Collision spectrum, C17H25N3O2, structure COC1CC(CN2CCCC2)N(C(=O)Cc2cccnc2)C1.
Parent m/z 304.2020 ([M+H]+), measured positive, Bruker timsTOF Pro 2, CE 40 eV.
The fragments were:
233.1287 100
201.1033 3
161.0712 4
136.1125 3
133.0767 4
120.0448 34
114.0916 47
106.0659 2
92.0499 19
82.0657 42
80.0502 4
